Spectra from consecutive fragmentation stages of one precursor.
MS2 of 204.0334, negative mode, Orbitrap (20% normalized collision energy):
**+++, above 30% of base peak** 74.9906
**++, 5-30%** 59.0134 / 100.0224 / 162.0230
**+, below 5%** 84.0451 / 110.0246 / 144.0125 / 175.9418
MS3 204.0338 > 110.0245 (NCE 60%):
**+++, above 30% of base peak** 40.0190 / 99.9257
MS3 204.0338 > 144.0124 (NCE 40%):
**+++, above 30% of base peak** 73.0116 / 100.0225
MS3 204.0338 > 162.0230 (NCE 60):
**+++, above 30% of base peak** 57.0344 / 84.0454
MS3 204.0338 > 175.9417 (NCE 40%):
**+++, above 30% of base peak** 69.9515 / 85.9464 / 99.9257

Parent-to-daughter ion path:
C7H10NO4S- -(C2H6O2S)-> C5H4NO2-
C7H10NO4S- -(C2H4O2)-> C5H6NO2S-
C7H10NO4S- -(C2H2O)-> C5H8NO3S-
Adduct	[M-H]-
Formula	C7H11NO4S
Smiles	CC(=O)NC(CSC(C)=O)C(=O)O
Name	Dacisteine
